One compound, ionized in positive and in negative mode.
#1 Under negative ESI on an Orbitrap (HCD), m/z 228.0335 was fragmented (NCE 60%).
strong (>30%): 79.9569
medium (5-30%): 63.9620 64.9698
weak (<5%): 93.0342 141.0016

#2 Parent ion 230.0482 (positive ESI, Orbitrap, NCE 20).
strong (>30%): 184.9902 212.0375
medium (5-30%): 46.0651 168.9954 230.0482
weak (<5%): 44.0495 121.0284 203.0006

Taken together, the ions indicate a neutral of 229.0408 from 228.0335 as [M-H]-; 229.0409 from 230.0482 as [M+H]+.
formula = C9H11NO4S
fragments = from the [M-H]- precursor, 93.0342 C6H5O-, 79.9569 O3S-, 64.9698 HO2S-, 63.9620 O2S-
smiles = CN(C)S(=O)(=O)c1ccccc1C(=O)O
